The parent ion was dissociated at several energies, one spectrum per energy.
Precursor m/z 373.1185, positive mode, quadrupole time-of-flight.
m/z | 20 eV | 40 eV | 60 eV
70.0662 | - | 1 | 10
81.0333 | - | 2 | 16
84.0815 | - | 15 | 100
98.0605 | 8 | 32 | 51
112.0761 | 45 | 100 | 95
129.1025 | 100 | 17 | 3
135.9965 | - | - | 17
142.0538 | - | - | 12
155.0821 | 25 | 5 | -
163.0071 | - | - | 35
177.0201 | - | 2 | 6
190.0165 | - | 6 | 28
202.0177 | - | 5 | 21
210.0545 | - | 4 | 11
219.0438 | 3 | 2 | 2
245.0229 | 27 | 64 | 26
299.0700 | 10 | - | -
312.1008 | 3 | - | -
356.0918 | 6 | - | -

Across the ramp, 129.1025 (C6H13N2O+) is the base peak at the low end and 84.0815 (C5H10N+) at the high end.
ADDUCT: [M+H]+
FORMULA: C17H17ClN6O2
SMILES: O=C(Nc1ccn(-c2ccc(Cl)cc2C#N)n1)N(C)C1CC(C(N)=O)C1
NAME: (1s,3s)-3-({[1-(4-chloro-2-cyanophenyl)-1H-pyrazol-3-yl]carbamoyl}(methyl)amino)cyclobutane-1-carboxamide
